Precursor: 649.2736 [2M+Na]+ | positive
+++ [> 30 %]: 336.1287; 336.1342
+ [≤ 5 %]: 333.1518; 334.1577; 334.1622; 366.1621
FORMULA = C17H19N3O3
PRECURSOR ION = C34H38N6NaO6+
INSTRUMENT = Bruker timsTOF Pro 2
COLLISION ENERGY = 20 eV
CCS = 252.2
